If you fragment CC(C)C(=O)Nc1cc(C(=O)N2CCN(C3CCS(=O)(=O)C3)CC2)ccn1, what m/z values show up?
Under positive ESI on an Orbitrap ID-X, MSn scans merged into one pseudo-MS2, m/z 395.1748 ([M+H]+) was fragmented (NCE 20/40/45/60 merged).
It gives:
<pre>
[66.0338,31] [C4H4N+]
[121.0396,71] [C6H5N2O+]
[164.0819,10] [C8H10N3O+]
[190.0975,11] [C10H12N3O+]
[191.0814,46] [C10H11N2O2+]
[233.1398,12] [C12H17N4O+]
[325.1327,36] [C14H21N4O3S+]
[395.1739,100] [C18H27N4O4S+]
</pre>
